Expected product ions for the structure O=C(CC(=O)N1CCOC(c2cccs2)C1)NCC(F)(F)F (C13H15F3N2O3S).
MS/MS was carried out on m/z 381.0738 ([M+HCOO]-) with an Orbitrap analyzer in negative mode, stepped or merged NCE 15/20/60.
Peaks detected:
mass=335.0679 | rel_int=100 | ion=C13H14F3N2O3S-; mass=122.0220 | rel_int=29 | ion=C4H3F3N-; mass=210.0588 | rel_int=19; mass=125.0062 | rel_int=17 | ion=C6H5OS-; mass=166.0116 | rel_int=13; mass=59.0134 | rel_int=11; mass=68.9953 | rel_int=11 | ion=CF3-; mass=82.9957 | rel_int=9 | ion=C4H3S-; mass=84.0451 | rel_int=6 | ion=C4H6NO-; mass=102.0157 | rel_int=6 | ion=C4H2F2N-; mass=44.9978 | rel_int=5; mass=138.0379 | rel_int=4 | ion=C7H8NS-; mass=315.0618 | rel_int=3 | ion=C13H13F2N2O3S-
